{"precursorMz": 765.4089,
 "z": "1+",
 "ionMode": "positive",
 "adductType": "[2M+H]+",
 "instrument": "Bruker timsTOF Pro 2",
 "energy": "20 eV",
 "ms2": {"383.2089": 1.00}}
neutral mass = 382.2005
formula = C21H26N4O3
fragments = 383.2089 C21H27N4O3+
rdbe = 11
